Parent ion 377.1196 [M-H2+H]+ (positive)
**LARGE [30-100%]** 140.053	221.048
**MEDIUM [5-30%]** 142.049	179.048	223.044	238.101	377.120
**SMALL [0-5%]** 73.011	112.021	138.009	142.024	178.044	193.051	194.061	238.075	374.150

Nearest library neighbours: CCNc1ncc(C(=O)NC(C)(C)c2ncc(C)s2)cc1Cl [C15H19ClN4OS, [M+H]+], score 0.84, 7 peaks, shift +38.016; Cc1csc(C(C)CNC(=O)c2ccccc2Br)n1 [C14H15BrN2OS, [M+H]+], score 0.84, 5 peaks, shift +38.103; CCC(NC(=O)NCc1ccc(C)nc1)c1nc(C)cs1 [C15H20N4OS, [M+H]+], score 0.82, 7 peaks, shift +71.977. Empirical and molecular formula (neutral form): C18H23ClN4OS. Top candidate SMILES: s1cc(C)nc1C(C)(C)NC(=O)NC1CCN(c2ccc(Cl)cc2)C1. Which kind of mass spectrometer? Bruker timsTOF Pro 2. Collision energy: 20/40/60 eV combined. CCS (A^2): 181.0.
